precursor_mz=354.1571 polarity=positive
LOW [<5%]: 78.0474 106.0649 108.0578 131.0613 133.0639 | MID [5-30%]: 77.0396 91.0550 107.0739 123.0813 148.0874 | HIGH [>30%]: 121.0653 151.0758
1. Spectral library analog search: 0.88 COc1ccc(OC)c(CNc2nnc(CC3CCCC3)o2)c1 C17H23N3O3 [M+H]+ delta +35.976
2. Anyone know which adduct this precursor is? [M+H]+
3. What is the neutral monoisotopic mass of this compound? 353.1488
4. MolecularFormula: C18H19N5O3
5. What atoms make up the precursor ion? C18H20N5O3+
6. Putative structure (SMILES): COc1ccc(OC)c(CC(=O)Nc2ccc(C)c(-n3cnnn3)c2)c1
7. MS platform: Bruker timsTOF Pro 2
8. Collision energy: 40 eV
9. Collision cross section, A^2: 262.4
